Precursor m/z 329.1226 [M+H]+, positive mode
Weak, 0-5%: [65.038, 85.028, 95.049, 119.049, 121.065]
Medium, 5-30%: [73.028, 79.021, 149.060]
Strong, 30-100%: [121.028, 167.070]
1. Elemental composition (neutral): C15H20O8
2. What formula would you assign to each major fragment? 167.070 C9H11O3+; 149.060 C9H9O2+; 121.028 C7H5O2+; 95.049 C6H7O+; 73.028 C3H5O2+
3. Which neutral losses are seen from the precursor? C6H10O5 (an anhydrohexose) to 167.070, C6H12O6 (a hexose) to 149.060
4. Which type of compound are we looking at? Fatty Acyls / Fatty acyl glycosides
5. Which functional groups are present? ketone, phenol, alcohol, glycoside, benzene ring
6. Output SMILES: O=C(CCOC1OC(CO)C(O)C(O)C1O)c1ccc(O)cc1
7. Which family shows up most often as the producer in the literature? Pinaceae
8. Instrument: Orbitrap ID-X
9. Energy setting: NCE 15/20/60 merged
